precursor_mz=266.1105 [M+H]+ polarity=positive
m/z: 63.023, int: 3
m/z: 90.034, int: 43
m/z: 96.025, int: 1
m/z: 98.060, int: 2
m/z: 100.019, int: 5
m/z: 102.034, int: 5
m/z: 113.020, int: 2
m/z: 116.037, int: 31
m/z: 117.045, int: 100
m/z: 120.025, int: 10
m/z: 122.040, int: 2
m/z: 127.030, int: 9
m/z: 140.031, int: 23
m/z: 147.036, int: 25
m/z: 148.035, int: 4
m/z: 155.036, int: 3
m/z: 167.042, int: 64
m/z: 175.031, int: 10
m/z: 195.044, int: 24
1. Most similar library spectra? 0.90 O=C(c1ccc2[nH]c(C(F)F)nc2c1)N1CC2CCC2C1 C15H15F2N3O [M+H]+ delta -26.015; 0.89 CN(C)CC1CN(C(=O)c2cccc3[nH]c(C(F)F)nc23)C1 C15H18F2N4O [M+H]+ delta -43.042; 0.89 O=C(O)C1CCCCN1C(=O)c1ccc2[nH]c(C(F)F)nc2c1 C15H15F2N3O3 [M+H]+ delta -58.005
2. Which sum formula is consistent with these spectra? C13H13F2N3O
3. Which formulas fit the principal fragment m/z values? 167.042 C8H5F2N2+; 117.045 C7H5N2+; 116.037 C7H4N2+
4. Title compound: 2-(difluoromethyl)-5-(pyrrolidine-1-carbonyl)-1H-1,3-benzodiazole
5. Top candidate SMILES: O=C(c1ccc2[nH]c(C(F)F)nc2c1)N1CCCC1
6. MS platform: Bruker timsTOF Pro 2
7. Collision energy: 60 eV
8. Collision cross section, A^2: 159.1
